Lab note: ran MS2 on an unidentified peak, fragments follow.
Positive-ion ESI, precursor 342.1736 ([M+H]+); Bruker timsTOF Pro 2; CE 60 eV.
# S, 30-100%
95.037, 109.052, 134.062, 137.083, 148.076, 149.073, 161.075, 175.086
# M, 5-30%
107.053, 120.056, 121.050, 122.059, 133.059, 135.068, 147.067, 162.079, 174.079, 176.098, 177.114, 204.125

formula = C18H20FN5O
smiles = CCCc1cc(N2CCOC(c3ccc(F)cc3)C2)n2ncnc2n1
